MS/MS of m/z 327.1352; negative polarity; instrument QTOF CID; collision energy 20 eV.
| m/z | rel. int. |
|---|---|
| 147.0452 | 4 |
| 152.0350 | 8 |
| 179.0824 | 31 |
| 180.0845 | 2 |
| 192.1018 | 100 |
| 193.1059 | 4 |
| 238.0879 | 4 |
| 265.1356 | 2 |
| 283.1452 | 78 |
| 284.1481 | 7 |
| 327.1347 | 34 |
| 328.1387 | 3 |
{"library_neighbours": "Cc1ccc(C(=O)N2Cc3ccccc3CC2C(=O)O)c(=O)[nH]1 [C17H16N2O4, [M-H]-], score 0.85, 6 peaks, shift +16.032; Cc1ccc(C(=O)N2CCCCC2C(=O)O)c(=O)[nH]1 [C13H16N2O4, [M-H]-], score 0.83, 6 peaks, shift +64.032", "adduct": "[M-H]-", "formula": "C18H20N2O4", "precursor_ion": "C18H19N2O4-", "fragments": "283.1452 C17H19N2O2-; 238.0879 C15H12NO2-; 192.1018 C11H14NO2-; 179.0824 C9H11N2O2-; 147.0452 C9H7O2-", "smiles": "CCN(C(=O)c1ccc(C)[nH]c1=O)C(Cc1ccccc1)C(=O)O", "name": "2-[N-ethyl-1-(6-methyl-2-oxo-1,2-dihydropyridin-3-yl)formamido]-3-phenylpropanoic acid"}
